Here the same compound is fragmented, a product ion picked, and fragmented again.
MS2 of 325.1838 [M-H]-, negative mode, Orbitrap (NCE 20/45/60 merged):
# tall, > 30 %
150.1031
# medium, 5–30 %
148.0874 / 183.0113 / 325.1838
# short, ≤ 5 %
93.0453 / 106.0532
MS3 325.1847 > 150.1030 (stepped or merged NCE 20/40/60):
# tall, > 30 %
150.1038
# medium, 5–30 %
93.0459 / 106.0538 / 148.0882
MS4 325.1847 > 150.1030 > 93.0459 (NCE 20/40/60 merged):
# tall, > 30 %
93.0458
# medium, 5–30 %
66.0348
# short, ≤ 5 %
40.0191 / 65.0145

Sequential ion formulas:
C16H23F2N4O- -(C8H11F2NO)-> C8H12N3- -(C3H7N)-> C5H5N2-
Q: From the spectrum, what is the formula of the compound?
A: C16H24F2N4O
Q: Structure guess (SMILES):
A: c1(C2CCN(C(=O)NCC3CCCCC3(F)F)CC2)cnc[nH]1
